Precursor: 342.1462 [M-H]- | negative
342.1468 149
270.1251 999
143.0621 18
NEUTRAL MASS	343.1532
FORMULA	C18H21N3O4
PRECURSOR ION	C18H20N3O4-
FRAGMENTS	270.1251 C15H16N3O2-
SMILES	O=C(O)CCN(C(=O)c1ccc(-n2cccn2)cc1)C1CCOCC1
INSTRUMENT	Bruker timsTOF Pro 2
COLLISION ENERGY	20 eV
CCS	190.0
